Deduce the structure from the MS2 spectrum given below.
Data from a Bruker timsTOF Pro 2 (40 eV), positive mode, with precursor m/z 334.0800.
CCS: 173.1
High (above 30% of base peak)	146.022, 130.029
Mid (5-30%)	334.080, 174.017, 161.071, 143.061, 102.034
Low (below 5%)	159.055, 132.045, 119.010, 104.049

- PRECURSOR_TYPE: [M+H]+
- What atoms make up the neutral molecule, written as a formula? C16H10F3N3O2
- SMILES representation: n1c(C(=O)Nc2ccc(F)c(F)c2F)c2ccccc2c(=O)n1C
